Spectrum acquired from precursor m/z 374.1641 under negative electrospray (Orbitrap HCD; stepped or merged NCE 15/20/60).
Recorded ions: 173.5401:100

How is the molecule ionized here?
[M+Cl]-
Candidate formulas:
C20H25N3O2 (+0.1 ppm), C11H27FN7O2P (-0.3 ppm), C12H27ClFN7O (-0.8 ppm), C14H31Cl2N5 (-2.8 ppm), C18H30NO3P (-4.8 ppm); 14 CHNOPSFCl formulas within 5 ppm
Write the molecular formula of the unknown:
C20H25N3O2
